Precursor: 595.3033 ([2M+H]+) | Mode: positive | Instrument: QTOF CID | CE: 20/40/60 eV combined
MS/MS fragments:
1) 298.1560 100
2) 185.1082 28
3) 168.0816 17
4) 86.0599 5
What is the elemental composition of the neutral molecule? C17H19N3O2. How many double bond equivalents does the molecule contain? 10. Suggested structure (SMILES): O=C(NCc1cccc(-c2ccccn2)c1)C1CC(O)CN1.
